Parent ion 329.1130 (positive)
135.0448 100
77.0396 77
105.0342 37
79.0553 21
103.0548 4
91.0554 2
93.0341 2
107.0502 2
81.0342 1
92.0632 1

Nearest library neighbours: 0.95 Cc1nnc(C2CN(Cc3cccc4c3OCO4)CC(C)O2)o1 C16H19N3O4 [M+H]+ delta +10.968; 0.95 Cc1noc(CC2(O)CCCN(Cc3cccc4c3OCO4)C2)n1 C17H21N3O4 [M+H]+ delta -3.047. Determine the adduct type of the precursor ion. [M+H]+. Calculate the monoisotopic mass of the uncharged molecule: 328.1059. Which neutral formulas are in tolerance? C17H16N2O5 (-0.6 ppm), C9H18ClFN6O4 (-1.5 ppm), C23H14F2 (-1.9 ppm), C16H19F2O3P (+5.3 ppm), C11H21ClN2O7 (+6.1 ppm); 71 CHNOPSFCl formulas within 10 ppm. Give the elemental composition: C17H16N2O5. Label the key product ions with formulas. 135.0448 C8H7O2+; 105.0342 C7H5O+; 103.0548 C8H7+; 79.0553 C6H7+; 77.0396 C6H5+. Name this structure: N-[(1,3-dioxaindan-4-yl)methyl]-2-(2-methyl-3-nitrophenyl)acetamide. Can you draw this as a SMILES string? Cc1c(CC(=O)NCc2cccc3c2OCO3)cccc1[N+](=O)[O-]. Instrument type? Bruker timsTOF Pro 2. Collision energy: 60 eV. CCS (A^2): 174.3.
